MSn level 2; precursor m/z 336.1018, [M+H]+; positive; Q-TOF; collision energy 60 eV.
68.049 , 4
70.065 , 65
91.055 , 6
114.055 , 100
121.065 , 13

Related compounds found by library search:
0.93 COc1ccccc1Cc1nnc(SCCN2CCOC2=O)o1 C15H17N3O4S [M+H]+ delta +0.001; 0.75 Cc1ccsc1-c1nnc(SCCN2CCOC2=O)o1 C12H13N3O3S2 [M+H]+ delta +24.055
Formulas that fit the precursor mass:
C15H17N3O4S (+1.6 ppm), C10H12F3N7O3 (-2.5 ppm), C12H19Cl2N5O2 (+8.8 ppm); 75 CHNOPSFCl formulas within 10 ppm
Molecular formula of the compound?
C15H17N3O4S
Assign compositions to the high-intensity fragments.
121.065 C8H9O+; 114.055 C5H8NO2+; 91.055 C7H7+; 70.065 C4H8N+; 68.049 C4H6N+
Suggested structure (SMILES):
COc1cccc(Cc2nnc(SCCN3CCOC3=O)o2)c1
